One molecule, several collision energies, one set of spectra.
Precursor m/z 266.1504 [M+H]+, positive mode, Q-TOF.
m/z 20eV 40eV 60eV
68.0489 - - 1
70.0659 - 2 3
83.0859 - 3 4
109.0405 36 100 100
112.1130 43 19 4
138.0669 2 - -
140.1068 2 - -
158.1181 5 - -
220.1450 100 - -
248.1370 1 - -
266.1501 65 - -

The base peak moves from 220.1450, C12H18N3O+, at the lowest energy to 109.0405, C5H5N2O+, at the highest.
{"fragments": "220.1450 C12H18N3O+; 112.1130 C7H14N+; 109.0405 C5H5N2O+", "formula": "C13H19N3O3", "smiles": "Cc1cc(C(=O)N2CCC(C(=O)O)(C(C)C)C2)n[nH]1"}
